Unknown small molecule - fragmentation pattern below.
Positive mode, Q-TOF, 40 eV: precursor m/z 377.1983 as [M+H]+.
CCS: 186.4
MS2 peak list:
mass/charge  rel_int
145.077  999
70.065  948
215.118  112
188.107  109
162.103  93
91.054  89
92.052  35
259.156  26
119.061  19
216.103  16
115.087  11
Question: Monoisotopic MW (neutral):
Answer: 376.1899
Question: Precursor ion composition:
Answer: C22H25N4O2+
Question: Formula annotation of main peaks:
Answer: 215.118 C13H15N2O+; 188.107 C12H14NO+; 162.103 C9H12N3+; 145.077 C9H9N2+; 70.065 C4H8N+
Question: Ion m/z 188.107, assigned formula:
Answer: C12H14NO+
Question: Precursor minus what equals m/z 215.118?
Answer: C9H10N2O
Question: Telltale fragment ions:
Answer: 91.054 = benzyl/tropylium; 70.065 = pyrrolinium (proline/pyrrolidine immonium)
Question: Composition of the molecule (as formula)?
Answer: C22H24N4O2
Question: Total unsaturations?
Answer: 13
Question: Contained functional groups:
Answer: amide, benzene ring, pyrrolidine, imidazole
Question: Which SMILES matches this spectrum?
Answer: CC(NC(=O)C1CCCN1C(=O)Cc1ccccc1)c1nc2ccccc2[nH]1
